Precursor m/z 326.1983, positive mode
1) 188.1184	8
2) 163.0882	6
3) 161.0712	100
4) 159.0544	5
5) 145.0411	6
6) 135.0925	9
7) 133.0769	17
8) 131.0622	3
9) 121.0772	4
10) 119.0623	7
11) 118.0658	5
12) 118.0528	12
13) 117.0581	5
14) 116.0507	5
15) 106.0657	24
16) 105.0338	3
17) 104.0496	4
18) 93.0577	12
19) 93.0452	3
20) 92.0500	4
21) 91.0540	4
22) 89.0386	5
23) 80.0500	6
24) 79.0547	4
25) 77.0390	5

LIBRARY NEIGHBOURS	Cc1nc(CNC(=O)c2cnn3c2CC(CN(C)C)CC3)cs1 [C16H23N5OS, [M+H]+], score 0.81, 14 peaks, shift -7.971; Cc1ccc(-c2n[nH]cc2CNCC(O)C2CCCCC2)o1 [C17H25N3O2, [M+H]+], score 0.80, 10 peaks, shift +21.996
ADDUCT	[M+H]+
NEUTRAL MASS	325.1903
CANDIDATE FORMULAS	C18H23N5O (+2.3 ppm), C16H28N3O2P (-2.7 ppm), C14H31NO5S (-3.9 ppm), C15H29F2NO2S (+7.1 ppm), C11H28N5O4P (+9.6 ppm); 21 CHNOPSFCl formulas within 10 ppm
FORMULA	C18H23N5O
FRAGMENTS	161.0712 C9H9N2O+, 133.0769 C8H9N2+, 106.0657 C7H8N+
RDBE	10
GROUPS	amide; tertiary amine; pyridine; pyrazole
SMILES	CN(C)CC1CCn2ncc(C(=O)N3CCc4cnccc43)c2C1
INSTRUMENT	Bruker timsTOF Pro 2
COLLISION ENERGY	60 eV
CCS	178.0
